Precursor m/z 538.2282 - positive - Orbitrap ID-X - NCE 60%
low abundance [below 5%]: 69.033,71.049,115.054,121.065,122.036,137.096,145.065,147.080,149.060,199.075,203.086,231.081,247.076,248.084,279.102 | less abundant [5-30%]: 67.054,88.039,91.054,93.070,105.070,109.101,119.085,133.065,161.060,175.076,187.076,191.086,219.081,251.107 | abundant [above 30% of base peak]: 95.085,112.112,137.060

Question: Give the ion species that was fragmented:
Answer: [M+NH4]+
Question: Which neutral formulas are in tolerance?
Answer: C26H32O11 (-0.2 ppm), C21H39Cl2FN2O5S (+0.6 ppm), C22H34ClF5N2O2S (-1.1 ppm), C13H34Cl2F3N10O2P (+2.1 ppm); 214 CHNOPSFCl formulas within 5 ppm
Question: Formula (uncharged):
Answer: C26H32O11
Question: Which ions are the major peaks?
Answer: 251.107 C17H15O2+; 175.076 C11H11O2+; 161.060 C10H9O2+; 137.060 C8H9O2+; 93.070 C7H9+
Question: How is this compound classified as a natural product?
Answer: Shikimates and Phenylpropanoids / Lignans
Question: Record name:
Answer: Dehydrodiconiferyl alcohol 4-O-beta-D-glucopyranoside
Question: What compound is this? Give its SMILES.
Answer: COc1cc(C2Oc3c(OC)cc(C=CCO)cc3C2CO)ccc1OC1OC(CO)C(O)C(O)C1O
Question: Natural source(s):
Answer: Pedicularis torta, Pedicularis longiflora
